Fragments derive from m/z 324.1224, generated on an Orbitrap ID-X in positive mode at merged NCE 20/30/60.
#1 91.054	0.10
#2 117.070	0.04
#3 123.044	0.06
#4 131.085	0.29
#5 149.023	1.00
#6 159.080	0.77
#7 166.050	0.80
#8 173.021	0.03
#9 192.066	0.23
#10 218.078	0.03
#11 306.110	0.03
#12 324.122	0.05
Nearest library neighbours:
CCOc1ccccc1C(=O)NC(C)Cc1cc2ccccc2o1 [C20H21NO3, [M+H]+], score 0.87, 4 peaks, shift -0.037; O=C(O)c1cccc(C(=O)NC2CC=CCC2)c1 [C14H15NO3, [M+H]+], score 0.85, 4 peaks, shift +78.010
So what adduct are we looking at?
[M+H]+
Candidate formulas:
C17H19F2NOS (-1.3 ppm), C19H17NO4 (-2.0 ppm), C13H26NO2PS2 (+2.7 ppm); 28 CHNOPSFCl formulas within 5 ppm
Elemental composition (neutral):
C19H17NO4
Predicted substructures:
amide, benzene ring, furan
Write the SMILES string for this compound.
CC(Cc1cc2ccccc2o1)NC(=O)c1ccc2c(c1)OCO2
